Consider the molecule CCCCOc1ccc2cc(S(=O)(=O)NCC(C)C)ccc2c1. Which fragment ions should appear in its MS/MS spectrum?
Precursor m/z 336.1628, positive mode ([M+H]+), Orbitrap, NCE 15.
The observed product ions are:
#m/e|norm. int.
280.1005|76
264.0772|22
263.0734|999
217.1219|21
215.1065|170
207.0110|27
199.1113|232
147.0436|46
72.0802|70
